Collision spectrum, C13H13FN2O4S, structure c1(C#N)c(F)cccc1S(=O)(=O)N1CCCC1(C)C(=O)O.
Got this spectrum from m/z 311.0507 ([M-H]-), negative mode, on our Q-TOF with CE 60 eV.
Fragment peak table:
120.0260 (100)(C7H3FN-)  100.0198 (23)(C7H2N-)  116.0149 (16)  136.0204 (15)  135.0370 (11)  136.0255 (5)  77.9662 (3)(NO2S-)  74.0038 (3)
